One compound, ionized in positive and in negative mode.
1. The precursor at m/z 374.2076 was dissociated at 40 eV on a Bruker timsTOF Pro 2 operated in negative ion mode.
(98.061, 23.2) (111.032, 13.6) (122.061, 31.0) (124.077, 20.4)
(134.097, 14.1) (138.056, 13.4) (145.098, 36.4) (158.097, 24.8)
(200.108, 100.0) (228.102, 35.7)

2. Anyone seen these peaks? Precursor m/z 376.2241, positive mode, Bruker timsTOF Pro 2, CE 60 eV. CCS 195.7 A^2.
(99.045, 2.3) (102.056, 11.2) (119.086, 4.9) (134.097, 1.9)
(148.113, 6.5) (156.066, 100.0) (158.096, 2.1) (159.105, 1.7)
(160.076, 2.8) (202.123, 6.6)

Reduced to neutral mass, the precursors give 375.2149 from 374.2076 as [M-H]-, 375.2168 from 376.2241 as [M+H]+.
Candidate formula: C20H29N3O4. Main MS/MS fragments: from the [M-H]- precursor, 228.102 C14H14NO2-, 200.108 C13H14NO-, 158.097 C11H12N-, 145.098 C6H13N2O2-, 122.061 C7H8NO-. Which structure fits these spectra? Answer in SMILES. Cc1cc(C)c(N2CC(C(=O)N(CCN(C)C)CC(=O)O)CC2=O)c(C)c1.
